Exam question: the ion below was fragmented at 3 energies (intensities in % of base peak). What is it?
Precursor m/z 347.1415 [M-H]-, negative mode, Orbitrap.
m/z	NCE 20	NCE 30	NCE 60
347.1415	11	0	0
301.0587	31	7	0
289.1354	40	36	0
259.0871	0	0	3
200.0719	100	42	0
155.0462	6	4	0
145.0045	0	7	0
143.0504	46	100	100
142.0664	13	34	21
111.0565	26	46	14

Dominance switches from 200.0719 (C12H10NO2-) to 143.0504 (C10H7O-) across the collision energy range.
FRAGMENTS	289.1354 C19H17N2O-, 200.0719 C12H10NO2-, 143.0504 C10H7O-
FORMULA	C21H20N2O3
SMILES	CCOc1cccc(C=NNC(=O)COc2ccc3ccccc3c2)c1
